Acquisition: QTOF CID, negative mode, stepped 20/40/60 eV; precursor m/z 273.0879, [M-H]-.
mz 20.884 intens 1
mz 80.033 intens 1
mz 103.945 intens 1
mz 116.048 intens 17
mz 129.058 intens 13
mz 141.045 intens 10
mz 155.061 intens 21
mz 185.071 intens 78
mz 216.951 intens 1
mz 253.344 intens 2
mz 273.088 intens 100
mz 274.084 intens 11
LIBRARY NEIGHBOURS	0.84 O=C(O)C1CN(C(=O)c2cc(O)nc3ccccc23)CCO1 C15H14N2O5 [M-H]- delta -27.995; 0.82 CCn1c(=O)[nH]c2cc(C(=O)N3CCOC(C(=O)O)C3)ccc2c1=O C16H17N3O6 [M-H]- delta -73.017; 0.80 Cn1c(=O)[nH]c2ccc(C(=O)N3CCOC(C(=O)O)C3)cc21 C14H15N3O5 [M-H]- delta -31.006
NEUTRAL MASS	274.0954
CANDIDATE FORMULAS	C14H14N2O4 (-0.7 ppm), C11H18ClF3O2 (+1.6 ppm), C17H13F3 (-6.4 ppm); 33 CHNOPSFCl formulas within 10 ppm
FORMULA	C14H14N2O4
FRAGMENTS	185.071 C11H9N2O-; 155.061 C10H7N2-; 141.045 C9H5N2-
SMILES	O=C(O)C1CN(C(=O)c2ccc3[nH]ccc3c2)CCO1
NAME	4-(1H-indole-5-carbonyl)morpholine-2-carboxylic acid
